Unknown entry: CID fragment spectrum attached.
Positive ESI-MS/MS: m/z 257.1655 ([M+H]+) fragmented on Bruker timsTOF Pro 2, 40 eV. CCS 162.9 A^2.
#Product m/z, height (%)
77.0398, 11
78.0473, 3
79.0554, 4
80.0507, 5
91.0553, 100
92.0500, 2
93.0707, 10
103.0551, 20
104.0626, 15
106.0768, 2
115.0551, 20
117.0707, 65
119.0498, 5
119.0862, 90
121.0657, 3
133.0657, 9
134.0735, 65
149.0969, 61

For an [M+H]+ ion, the uncharged species has mass 257.1655 - 1.0073 = 256.1582 Da.
10 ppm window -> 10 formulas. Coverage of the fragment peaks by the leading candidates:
C13H21FN2O2 -1.9 ppm, 75%
C16H20N2O +2.6 ppm, 96%
C14H25O2P -3.9 ppm, 71%
C6H18F2N8O +4.1 ppm, 74%
C9H17FN8 +8.6 ppm, 62%
C16H20N2O explains the most fragment signal, so it is taken as the formula (+2.6 ppm, 8 rings plus double bonds).
The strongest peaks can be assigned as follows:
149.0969 C10H13O+, loss of C6H8N2
134.0735 C9H10O+, loss of C7H11N2
119.0862 C9H11+, loss of C7H10N2O
117.0707 C9H9+, loss of C7H12N2O
115.0551 C9H7+, loss of C7H14N2O
103.0551 C8H7+, loss of C8H14N2O
91.0553 C7H7+, loss of C9H14N2O; benzyl/tropylium
Annotation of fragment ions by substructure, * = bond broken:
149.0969 *CCc1cc(C)ccc1OC
134.0735 *Cc1cc(C)ccc1OC
119.0862 *CCc1cc(C)ccc1*
117.0707 *CCc1cc(C)ccc1*
Verdict: COc1ccc(C)cc1CCNCc1ccncc1 (formula C16H20N2O).
